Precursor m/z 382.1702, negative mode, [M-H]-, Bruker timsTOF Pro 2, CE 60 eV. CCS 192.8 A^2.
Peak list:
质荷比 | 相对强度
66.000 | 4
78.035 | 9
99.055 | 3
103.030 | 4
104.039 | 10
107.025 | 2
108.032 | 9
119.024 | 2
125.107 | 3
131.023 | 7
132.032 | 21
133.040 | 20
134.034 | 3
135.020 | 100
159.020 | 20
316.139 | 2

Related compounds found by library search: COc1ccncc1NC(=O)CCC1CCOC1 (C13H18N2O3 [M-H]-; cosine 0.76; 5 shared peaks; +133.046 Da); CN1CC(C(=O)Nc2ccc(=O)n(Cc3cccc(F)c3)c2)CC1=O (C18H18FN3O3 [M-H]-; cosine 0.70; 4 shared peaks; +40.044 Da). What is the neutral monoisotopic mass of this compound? 383.1769. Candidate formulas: C17H23F2N5O3 (+1.5 ppm), C17H26FN5O2S (-4.3 ppm), C12H21F4N9O (-7.9 ppm); 62 CHNOPSFCl formulas within 10 ppm. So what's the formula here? C17H23F2N5O3. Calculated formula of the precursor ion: C17H22F2N5O3-. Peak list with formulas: 159.020 C8H3N2O2-; 135.020 C6H3N2O2-; 133.040 C7H5N2O-; 125.107 C7H13N2-; 103.030 C6H3N2-; 78.035 C5H4N-. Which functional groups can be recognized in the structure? urea, pyridine, piperidine. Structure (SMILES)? O=C(Nc1cccnc1OCC(F)F)N1CCC(N2CCCNC2=O)CC1.
